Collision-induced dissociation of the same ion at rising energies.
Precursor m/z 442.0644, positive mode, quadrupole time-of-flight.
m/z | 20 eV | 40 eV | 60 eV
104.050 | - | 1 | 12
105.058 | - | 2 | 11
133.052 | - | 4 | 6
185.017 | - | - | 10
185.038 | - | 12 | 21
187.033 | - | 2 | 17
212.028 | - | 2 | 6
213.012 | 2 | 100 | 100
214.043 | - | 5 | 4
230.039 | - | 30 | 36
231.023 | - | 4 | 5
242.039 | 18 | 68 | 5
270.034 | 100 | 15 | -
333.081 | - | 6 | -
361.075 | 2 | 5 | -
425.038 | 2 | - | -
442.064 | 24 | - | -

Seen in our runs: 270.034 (C13H8N3O2S+) tops the low-energy scan, 213.012 (C11H5N2OS+) tops the high-energy scan.
1. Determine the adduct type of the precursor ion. [M+H]+
2. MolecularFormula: C19H15N5O4S2
3. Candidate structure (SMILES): NS(=O)(=O)c1cccc(NC(=O)Cn2cnc3c(-c4ccccc4)nsc3c2=O)c1
